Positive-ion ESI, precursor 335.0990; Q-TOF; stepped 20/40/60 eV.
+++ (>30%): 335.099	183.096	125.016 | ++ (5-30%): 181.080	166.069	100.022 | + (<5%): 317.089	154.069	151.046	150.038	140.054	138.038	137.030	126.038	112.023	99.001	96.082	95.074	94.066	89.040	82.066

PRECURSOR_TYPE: [M+H]+. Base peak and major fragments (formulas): 166.069 C9H12NS+, 138.038 C7H8NS+, 100.022 C4H6NS+, 89.040 C7H5+, 82.066 C5H8N+. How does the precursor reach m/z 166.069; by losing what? C8H8ClNO. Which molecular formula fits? C17H19ClN2OS. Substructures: amide, benzene ring, piperidine, thiazole, aryl chloride. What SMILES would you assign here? Cc1cnc(C2CCN(C(=O)Cc3ccccc3Cl)CC2)s1.
